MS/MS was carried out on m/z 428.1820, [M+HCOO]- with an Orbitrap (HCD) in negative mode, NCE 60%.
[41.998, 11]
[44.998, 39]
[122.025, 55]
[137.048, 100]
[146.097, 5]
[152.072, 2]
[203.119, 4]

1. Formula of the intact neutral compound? C21H25N3O4
2. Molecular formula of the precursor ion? C22H26N3O6-
3. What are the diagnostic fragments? 41.998 = cyanate
4. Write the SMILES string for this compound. COc1ccc(NC(=O)NCC2CC(=O)N(c3ccc(C)cc3)C2)cc1OC
